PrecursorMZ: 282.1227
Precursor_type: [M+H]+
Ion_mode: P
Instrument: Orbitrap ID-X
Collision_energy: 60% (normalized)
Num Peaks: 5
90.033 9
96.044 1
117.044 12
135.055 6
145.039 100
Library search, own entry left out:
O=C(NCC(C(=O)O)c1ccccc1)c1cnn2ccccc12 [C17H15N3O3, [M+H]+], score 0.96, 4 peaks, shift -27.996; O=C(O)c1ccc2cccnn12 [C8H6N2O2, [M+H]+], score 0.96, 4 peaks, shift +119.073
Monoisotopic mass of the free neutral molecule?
281.1164
Which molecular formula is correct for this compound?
C16H15N3O2
Which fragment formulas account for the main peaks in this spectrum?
145.039 C8H5N2O+, 117.044 C7H5N2+, 90.033 C6H4N+
What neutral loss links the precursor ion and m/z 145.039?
C8H11NO
Structure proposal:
COc1cc(C)ccc1NC(=O)c1cnn2ccccc12
